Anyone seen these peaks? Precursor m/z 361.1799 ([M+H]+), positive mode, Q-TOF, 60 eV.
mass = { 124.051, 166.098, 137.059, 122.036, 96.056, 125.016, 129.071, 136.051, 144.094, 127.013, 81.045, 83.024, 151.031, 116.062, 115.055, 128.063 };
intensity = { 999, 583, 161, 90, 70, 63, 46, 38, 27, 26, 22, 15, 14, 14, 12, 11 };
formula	C19H25ClN4O
diagnostic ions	125.016 = chlorobenzyl
smiles	CCCc1cc(NC(=O)N2CCC(c3ccc(Cl)cc3)CC2)n(C)n1
